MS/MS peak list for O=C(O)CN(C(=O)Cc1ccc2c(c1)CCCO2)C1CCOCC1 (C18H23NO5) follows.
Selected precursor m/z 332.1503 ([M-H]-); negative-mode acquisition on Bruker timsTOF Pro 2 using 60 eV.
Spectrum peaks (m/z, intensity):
MZ:158.0828 | intensity:100 / MZ:145.0291 | intensity:22 / MZ:119.0507 | intensity:12 / MZ:133.0648 | intensity:4
Ion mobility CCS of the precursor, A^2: 188.0
